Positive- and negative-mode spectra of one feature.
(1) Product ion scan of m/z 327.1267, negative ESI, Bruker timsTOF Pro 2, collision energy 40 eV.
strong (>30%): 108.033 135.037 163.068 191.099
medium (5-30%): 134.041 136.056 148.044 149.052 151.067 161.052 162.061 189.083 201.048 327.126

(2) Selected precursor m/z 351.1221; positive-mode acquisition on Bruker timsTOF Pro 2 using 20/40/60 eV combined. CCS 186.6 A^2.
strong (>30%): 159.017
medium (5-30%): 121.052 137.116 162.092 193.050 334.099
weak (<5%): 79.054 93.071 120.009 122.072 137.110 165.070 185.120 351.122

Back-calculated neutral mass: 328.1340 from 327.1267 as [M-H]-, 328.1329 from 351.1221 as [M+Na]+.
{"formula": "C17H17FN4O2", "fragments": "from the [M-H]- precursor, 191.099 C11H12FN2-; 163.068 C9H8FN2-; 161.052 C9H6FN2-; 149.052 C8H6FN2-; 108.033 C5H4N2O-", "smiles": "NC(=O)c1ccc(C(=O)N2CCN(C3CC3)c3ccc(F)cc32)[nH]1"}
